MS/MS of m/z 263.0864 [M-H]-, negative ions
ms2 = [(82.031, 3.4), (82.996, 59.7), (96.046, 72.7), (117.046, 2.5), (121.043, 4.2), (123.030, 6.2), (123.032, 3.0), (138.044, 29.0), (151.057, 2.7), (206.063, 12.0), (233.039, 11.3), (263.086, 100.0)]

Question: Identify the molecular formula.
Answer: C13H16N2O2S
Question: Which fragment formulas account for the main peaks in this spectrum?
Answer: 233.039 C11H9N2O2S-; 138.044 C6H6N2O2-; 96.046 C5H6NO-; 82.996 C4H3S-; 82.031 C4H4NO-
Question: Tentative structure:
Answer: c1csc(C(CC)NC(=O)c2c(C)noc2C)c1
Question: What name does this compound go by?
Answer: 3,5-dimethyl-N-[1-(thiophen-2-yl)propyl]-1,2-oxazole-4-carboxamide
Question: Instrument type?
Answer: Bruker timsTOF Pro 2
Question: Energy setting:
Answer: stepped 20/40/60 eV
Question: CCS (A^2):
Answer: 160.3
